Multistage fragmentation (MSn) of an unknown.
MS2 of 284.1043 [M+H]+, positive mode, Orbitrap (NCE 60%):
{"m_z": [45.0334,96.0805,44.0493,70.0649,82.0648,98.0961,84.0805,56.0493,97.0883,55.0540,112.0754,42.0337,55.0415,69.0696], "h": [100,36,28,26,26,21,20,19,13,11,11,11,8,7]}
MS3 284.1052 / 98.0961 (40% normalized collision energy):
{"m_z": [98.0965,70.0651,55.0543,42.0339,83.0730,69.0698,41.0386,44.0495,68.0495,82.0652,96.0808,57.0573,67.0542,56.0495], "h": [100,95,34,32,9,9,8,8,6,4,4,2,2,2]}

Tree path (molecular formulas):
C14H19ClNO3+, minus C8H7ClO3 gives C6H12N+
- Candidate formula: C14H18ClNO3
- Assigned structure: C1(Oc2ccccc2Cl)CCN(C(=O)COC)CC1
